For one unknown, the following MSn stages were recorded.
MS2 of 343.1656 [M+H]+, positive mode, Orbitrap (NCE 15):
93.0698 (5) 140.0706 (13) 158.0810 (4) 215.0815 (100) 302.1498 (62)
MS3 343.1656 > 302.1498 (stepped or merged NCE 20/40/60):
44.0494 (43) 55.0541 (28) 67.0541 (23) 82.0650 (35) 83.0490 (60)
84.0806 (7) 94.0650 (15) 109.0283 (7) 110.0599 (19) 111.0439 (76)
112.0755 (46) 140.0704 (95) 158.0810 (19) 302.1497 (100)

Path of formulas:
C19H23N2O4+ -(CHN2)-> C18H22O4+
Q: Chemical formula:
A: C19H22N2O4
Q: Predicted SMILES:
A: C1Cc2c(C(=O)NC3(CCO)CCOCC3)noc2-c2ccccc21
